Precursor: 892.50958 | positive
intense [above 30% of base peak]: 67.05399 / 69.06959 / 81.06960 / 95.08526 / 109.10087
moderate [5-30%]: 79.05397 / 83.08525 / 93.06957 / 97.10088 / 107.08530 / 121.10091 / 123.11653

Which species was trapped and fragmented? [M+NH4]+. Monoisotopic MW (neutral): 874.4773. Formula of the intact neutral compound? C40H74O20. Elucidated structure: CC(CCCCCC(CCCCCCCCCCCC(CC(=O)O)OC1OC(CO)C(O)C(O)C1O)OC1OC(CO)C(O)C(O)C1O)OC1OC(CO)C(O)C(O)C1O. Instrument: Orbitrap ID-X. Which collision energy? NCE 60%.
